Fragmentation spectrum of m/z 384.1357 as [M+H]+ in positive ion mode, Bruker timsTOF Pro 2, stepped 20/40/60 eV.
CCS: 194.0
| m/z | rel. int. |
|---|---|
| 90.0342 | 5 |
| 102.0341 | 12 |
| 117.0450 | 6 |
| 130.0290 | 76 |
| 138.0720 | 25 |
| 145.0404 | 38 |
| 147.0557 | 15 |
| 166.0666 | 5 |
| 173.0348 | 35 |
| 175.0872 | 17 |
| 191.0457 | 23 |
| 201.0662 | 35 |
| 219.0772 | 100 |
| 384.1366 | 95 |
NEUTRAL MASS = 383.1281
PRECURSOR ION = C20H19FN3O4+
FRAGMENTS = 201.0662 C11H9N2O2+; 173.0348 C9H5N2O2+; 130.0290 C8H4NO+
FORMULA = C20H18FN3O4
RDBE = 13
GROUPS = ester; amide; benzene ring; aryl fluoride
SMILES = CCn1nc(C(=O)OC(C)C(=O)Nc2ccccc2F)c2ccccc2c1=O
